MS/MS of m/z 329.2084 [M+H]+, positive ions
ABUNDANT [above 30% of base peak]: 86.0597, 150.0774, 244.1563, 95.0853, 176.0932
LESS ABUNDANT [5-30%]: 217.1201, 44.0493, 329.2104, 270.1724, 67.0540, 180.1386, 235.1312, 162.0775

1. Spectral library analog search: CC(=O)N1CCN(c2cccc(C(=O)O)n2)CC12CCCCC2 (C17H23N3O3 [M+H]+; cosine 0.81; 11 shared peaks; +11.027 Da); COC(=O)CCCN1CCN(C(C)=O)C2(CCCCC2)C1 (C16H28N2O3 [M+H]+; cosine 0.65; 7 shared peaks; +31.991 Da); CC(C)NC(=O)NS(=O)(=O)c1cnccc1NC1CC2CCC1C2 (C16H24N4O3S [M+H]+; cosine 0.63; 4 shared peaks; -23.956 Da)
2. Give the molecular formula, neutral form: C17H24N6O
3. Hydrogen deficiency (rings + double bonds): 9
4. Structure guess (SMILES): CC(=O)N1CCN(c2ncnc3c2cnn3C)CC12CCCCC2
5. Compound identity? 1-(4-{1-methyl-1H-pyrazolo[3,4-d]pyrimidin-4-yl}-1,4-diazaspiro[5.5]undecan-1-yl)ethan-1-one
6. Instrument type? Orbitrap ID-X
7. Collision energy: NCE 45%
